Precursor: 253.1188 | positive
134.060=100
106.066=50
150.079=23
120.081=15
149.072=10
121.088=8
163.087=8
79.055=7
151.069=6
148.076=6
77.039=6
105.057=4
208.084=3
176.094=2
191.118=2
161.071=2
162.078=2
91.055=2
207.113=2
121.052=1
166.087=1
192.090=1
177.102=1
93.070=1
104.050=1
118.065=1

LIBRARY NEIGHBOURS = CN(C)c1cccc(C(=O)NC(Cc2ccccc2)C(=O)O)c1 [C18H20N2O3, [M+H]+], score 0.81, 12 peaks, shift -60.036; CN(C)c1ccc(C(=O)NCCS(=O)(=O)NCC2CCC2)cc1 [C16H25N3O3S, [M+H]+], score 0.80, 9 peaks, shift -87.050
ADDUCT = [M+H]+
FORMULA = C12H16N2O4
PRECURSOR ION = C12H17N2O4+
SMILES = CN(C)c1cccc(C(=O)NC(CO)C(=O)O)c1
INSTRUMENT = Bruker timsTOF Pro 2
COLLISION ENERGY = 40 eV
CCS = 168.0
